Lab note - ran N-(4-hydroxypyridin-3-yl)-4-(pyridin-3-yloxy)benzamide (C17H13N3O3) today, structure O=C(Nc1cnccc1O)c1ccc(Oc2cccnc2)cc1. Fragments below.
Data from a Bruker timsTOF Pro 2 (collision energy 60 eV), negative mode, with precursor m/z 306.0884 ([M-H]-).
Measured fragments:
ABUNDANT [>30%]: 94.030,135.020 | LESS ABUNDANT [5-30%]: 108.033,118.030 | LOW ABUNDANCE [<5%]: 119.025,195.057,211.052
CCS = 176.2
